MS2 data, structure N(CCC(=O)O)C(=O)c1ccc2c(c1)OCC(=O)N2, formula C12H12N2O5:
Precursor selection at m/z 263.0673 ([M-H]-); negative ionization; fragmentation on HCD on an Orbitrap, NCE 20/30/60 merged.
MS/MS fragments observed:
mz	intensity
191.0455	1.000
263.0665	0.854
41.9981	0.602
148.0398	0.353
120.0449	0.160
118.0293	0.053
163.0506	0.042
124.0397	0.033
